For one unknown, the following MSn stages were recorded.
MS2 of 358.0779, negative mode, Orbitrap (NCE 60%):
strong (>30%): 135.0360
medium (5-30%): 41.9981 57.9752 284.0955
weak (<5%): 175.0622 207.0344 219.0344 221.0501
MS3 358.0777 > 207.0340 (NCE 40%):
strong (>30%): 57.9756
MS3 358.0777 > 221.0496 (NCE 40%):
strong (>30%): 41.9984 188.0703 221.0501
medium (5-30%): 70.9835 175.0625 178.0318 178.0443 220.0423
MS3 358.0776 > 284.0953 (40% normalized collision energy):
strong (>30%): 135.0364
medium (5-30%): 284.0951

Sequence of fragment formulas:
C16H13FN5O2S- -(C8H6FNO)-> C8H7N4OS-
C16H13FN5O2S- -(C7H4FNO)-> C9H9N4OS-
adduct	[M-H]-
formula	C16H14FN5O2S
smiles	Cc1nc2nc(SCC(=O)Nc3ccc(F)cc3)[nH]c(=O)c2nc1C
